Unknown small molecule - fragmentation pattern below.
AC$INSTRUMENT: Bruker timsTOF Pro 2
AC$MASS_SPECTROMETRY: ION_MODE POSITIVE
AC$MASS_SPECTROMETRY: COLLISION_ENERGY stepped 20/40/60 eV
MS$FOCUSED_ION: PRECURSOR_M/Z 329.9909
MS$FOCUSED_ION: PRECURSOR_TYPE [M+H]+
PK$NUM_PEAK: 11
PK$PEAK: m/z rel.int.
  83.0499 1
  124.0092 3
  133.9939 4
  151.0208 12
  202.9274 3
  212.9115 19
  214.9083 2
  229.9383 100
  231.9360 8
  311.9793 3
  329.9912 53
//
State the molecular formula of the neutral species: C11H12BrN3O2S
Compound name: (1R,2S)-4-({7-bromothieno[3,2-d]pyrimidin-2-yl}amino)cyclopentane-1,2-diol
Structure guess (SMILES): OC1CC(Nc2ncc3scc(Br)c3n2)CC1O
